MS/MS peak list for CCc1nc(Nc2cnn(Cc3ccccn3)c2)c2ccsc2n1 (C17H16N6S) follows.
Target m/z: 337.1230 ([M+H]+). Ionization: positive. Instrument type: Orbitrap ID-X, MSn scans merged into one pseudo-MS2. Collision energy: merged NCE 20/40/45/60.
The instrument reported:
dominant (> 30 %): [163.0324 [C8H7N2S+], 164.0402 [C8H8N2S+], 190.0307, 337.1228 [C17H17N6S+]]
intermediate (5–30 %): [64.0181 [C4H2N+], 65.0385, 110.0599, 131.0603, 135.0011 [C6H3N2S+], 136.0215, 158.0711 [C9H8N3+], 190.0432, 192.0590, 219.0700, 244.0652 [C11H10N5S+], 245.0730 [C11H11N5S+]]
